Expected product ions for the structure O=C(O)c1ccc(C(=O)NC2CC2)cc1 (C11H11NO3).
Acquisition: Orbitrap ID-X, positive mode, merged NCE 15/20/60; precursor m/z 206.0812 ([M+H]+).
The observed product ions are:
149.0233:100[C8H5O3+] 65.0382:59 121.0280:5[C7H5O2+] 111.0436:3 139.0387:2
